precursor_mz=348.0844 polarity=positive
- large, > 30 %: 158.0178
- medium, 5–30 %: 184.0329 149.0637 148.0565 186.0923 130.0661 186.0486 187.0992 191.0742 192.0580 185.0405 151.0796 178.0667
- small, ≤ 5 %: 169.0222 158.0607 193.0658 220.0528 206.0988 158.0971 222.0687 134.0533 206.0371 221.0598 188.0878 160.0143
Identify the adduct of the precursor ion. [M+H]+. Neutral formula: C15H19ClFNO3S. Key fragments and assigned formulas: 192.0580 C11H11ClN+; 191.0742 C8H15O3S+; 187.0992 C12H13NO+; 186.0486 C9H10ClFN+; 184.0329 C9H8ClFN+; 178.0667 C10H9FNO+; 158.0178 C7H6ClFN+; 148.0565 C9H7FN+. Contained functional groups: amide; sulfone; benzene ring; aryl fluoride; aryl chloride. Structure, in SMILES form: CC(C)S(=O)(=O)C(C)C(=O)N1CCCc2cc(Cl)cc(F)c21. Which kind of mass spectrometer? Bruker timsTOF Pro 2. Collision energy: 60 eV.
